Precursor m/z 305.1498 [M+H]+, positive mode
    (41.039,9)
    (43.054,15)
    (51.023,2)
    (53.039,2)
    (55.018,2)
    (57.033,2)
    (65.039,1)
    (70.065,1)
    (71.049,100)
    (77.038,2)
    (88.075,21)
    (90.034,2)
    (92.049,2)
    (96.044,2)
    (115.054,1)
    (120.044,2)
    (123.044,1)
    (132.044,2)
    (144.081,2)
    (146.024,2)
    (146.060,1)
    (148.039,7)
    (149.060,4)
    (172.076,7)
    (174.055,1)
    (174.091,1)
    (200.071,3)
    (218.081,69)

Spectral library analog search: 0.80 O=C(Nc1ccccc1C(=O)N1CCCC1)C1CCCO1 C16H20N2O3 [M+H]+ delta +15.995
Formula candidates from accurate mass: C16H20N2O4 (+0.7 ppm), C13H21FN2O5 (-3.0 ppm), C12H24F3O3P (+3.3 ppm), C11H21ClN6O2 (+3.5 ppm); 16 CHNOPSFCl formulas within 5 ppm
Which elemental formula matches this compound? C16H20N2O4
What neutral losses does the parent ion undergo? C4H9NO (morpholine) to 218.081
SMILES: O=C(Nc1ccccc1C(=O)N1CCOCC1)C1CCCO1
Instrument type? Orbitrap ID-X, MSn scans merged into one pseudo-MS2
Collision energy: NCE 15/20/40/60 merged
